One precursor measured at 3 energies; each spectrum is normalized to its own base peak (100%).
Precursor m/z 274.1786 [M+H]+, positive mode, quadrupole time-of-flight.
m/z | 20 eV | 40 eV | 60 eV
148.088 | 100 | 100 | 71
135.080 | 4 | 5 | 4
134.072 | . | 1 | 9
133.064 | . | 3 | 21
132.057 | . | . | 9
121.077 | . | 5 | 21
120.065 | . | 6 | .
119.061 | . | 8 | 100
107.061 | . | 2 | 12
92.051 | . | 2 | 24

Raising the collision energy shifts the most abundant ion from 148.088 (C8H10N3+) to 119.061 (C7H7N2+).
1. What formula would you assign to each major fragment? 148.088 C8H10N3+, 133.064 C7H7N3+, 121.077 C7H9N2+, 119.061 C7H7N2+, 107.061 C6H7N2+, 92.051 C6H6N+
2. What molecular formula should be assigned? C13H19N7
3. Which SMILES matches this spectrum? c12cncnc1CN(Cc1nnnn1CCCC)CC2
